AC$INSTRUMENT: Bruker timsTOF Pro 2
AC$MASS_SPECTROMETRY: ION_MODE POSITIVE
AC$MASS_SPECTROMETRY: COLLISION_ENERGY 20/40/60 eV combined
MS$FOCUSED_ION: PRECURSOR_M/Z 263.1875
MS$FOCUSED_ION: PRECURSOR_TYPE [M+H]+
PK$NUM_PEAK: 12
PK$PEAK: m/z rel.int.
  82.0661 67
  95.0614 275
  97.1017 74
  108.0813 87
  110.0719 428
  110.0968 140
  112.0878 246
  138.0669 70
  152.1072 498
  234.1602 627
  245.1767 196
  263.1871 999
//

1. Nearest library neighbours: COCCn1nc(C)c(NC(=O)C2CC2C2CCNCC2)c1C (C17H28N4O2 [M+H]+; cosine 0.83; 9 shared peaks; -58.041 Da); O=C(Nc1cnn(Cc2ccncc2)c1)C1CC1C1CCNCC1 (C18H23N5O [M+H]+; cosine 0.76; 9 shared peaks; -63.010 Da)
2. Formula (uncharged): C14H22N4O
3. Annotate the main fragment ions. 234.1602 C13H20N3O+; 152.1072 C9H14NO+; 112.0878 C5H10N3+; 110.0719 C5H8N3+; 95.0614 C5H7N2+
4. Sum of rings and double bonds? 6
5. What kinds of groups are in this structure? amide, secondary amine, piperidine, pyrazole
6. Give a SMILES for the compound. Cc1n[nH]c(C)c1NC(=O)C1CC1C1CCNCC1
